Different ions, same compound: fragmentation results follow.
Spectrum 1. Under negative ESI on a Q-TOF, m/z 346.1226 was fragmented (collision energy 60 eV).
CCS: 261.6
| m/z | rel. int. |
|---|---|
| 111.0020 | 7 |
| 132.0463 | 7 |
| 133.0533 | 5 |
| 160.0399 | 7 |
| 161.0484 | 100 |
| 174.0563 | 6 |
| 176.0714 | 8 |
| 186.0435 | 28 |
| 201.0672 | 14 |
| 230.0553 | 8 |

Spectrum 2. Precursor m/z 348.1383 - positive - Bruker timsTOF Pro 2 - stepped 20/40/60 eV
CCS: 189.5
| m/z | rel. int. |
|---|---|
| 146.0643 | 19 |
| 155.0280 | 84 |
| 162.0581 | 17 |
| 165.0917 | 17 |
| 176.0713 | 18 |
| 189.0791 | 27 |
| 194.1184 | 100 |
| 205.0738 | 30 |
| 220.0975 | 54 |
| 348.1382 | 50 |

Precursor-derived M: 347.1299 from 346.1226 as [M-H]-; 347.1310 from 348.1383 as [M+H]+.
1. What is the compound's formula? C17H21N3O3S
2. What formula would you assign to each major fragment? from the [M-H]- precursor, 201.0672 C11H9N2O2-, 186.0435 C10H6N2O2-, 176.0714 C10H10NO2-, 161.0484 C9H7NO2-, 111.0020 C4H3N2S-
3. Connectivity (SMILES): CCc1cnc(NC(=O)N2CCc3cc(OC)c(OC)cc3C2)s1
4. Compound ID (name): N-(5-ethyl-1,3-thiazol-2-yl)-6,7-dimethoxy-1,2,3,4-tetrahydroisoquinoline-2-carboxamide
